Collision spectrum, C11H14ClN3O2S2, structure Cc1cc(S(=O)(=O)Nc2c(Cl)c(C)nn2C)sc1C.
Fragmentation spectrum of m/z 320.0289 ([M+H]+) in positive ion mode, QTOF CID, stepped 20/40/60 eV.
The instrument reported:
Mass      height    Ion
-----------------------------
99.0272   0.026     C5H7S+
103.0067  0.024
117.0223  0.094     C4H6ClN2+
127.0218  0.039
144.0333  1.000     C5H7ClN3+
174.9890  0.034     C6H7O2S2+
207.9951  0.213     C5H7ClN3O2S+
320.0294  0.787     C11H15ClN3O2S2+
CCS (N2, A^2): 166.6
